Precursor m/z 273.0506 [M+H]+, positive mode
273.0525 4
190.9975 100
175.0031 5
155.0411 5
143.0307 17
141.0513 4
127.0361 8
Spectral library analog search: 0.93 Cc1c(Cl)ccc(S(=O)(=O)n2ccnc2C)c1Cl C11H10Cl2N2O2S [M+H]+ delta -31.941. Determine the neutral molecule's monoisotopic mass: 272.0431. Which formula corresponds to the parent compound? C11H10F2N2O2S. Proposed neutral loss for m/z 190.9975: C4H6N2. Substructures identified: nitrile, sulfonamide, benzene ring, aryl fluoride. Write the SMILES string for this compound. Cc1cc(S(=O)(=O)NC2(C#N)CC2)c(F)cc1F. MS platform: Bruker timsTOF Pro 2. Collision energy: 20 eV. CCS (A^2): 170.9.
